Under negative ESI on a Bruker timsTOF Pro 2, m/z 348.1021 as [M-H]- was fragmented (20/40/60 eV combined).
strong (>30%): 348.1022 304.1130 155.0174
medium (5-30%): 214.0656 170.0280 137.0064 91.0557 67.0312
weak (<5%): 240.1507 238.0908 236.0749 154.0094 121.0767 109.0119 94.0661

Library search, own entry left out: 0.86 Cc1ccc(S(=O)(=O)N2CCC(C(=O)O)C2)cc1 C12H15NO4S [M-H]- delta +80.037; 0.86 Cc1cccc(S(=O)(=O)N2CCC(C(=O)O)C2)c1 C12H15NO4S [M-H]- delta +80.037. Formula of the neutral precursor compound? C16H19N3O4S. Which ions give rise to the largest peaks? 304.1130 C15H18N3O2S-; 170.0280 C7H8NO2S-; 155.0174 C7H7O2S-; 137.0064 C7H5OS-; 91.0557 C7H7-. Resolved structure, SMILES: c1ccc(C)c(S(=O)(=O)N2CCCC(n3cc(C(=O)O)cn3)C2)c1.
